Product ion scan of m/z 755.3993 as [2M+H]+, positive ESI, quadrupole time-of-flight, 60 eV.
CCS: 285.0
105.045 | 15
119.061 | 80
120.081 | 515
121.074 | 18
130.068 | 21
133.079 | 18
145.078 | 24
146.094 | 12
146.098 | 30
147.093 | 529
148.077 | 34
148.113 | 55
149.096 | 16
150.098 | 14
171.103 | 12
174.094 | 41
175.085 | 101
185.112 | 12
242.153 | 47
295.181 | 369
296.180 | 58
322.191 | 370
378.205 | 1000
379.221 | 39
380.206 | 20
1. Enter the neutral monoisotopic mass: 377.1964
2. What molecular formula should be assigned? C20H23N7O
3. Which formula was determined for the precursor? C40H47N14O2+
4. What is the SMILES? Cc1cccc2c1N(C(=O)C1CCN(c3ccc4nnnn4n3)CC1)CCC2
